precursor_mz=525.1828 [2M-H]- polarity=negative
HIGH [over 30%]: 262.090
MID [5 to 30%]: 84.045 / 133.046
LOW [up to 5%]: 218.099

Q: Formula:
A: C14H14FNO3
Q: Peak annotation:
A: 218.099 C13H13FNO-, 133.046 C9H6F-, 84.045 C4H6NO-
Q: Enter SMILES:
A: c1cc2c(cc1F)CCC2NC(=O)C1CC1C(=O)O
Q: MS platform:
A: Bruker timsTOF Pro 2
Q: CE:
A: stepped 20/40/60 eV
Q: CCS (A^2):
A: 221.1
